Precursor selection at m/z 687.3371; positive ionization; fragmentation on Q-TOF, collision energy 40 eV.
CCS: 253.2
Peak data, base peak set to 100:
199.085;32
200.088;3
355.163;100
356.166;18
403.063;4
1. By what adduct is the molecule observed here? [2M+Na]+
2. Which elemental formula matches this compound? C18H24N2O4
3. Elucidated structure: CCC(CC)(CC(=O)Nc1cccc(N2CCCC2=O)c1)C(=O)O
